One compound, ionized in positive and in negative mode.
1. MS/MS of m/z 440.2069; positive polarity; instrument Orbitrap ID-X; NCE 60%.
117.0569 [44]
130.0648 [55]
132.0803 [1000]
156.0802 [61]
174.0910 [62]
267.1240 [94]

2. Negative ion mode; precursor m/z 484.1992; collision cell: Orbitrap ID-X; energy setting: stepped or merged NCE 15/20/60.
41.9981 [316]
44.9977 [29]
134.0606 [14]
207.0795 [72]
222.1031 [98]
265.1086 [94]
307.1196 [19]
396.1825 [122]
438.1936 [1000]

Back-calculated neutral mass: 439.1996 from 440.2069 as [M+H]+, 439.2010 from 484.1992 as [M+HCOO]-.
FORMULA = C26H25N5O2
FRAGMENTS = from the [M+HCOO]- precursor, 438.1936 C26H24N5O2-; 396.1825 C24H22N5O-; 265.1086 C15H13N4O-; 222.1031 C14H12N3-; 41.9981 CNO-
SMILES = CC(=O)N1CCC(NC(=O)c2cc(-c3ccccc3)nc3c2c(C)nn3C)c2ccccc21
